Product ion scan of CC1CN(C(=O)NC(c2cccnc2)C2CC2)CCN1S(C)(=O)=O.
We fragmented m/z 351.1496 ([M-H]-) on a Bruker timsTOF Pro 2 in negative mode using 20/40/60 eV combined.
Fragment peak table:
tall, >30%: 177.0705 [C6H13N2O2S-]
medium, 5-30%: 93.9966 [CH4NO2S-] / 120.0124 [C3H6NO2S-] / 351.1499 [C16H23N4O3S-]
short, <5%: 78.9737 [HNO2S-] / 78.9859 [CH3O2S-]
Collision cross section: 192.6
